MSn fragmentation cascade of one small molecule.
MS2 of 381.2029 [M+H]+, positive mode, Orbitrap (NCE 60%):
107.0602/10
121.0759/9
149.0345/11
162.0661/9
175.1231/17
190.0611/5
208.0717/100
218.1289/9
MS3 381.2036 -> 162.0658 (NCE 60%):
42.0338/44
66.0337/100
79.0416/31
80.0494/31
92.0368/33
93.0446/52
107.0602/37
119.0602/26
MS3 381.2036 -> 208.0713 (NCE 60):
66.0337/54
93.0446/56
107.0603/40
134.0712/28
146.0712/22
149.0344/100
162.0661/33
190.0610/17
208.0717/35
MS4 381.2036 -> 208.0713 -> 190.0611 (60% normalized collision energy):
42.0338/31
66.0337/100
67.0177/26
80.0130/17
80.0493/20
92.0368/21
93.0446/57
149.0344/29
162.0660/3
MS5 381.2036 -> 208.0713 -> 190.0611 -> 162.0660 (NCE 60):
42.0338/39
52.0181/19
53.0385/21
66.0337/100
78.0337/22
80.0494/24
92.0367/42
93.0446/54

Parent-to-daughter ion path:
C20H25N6O2+ -(C12H17N3O)-> C8H8N3O+
1. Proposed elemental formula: C20H24N6O2
2. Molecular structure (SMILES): Cn1cc(C(=O)NCC2CCN(c3ccncc3)CC2)c(=O)c2cnn(C)c21
